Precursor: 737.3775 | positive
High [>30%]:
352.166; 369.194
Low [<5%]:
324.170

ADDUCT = [2M+H]+
FORMULA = C20H24N4O3
SMILES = NC(=O)c1ccc(NC(=O)c2coc(C3CCC3)n2)cc1N1CCCCC1
NAME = N-[4-carbamoyl-3-(piperidin-1-yl)phenyl]-2-cyclobutyl-1,3-oxazole-4-carboxamide
INSTRUMENT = Bruker timsTOF Pro 2
COLLISION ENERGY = 40 eV
CCS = 280.6
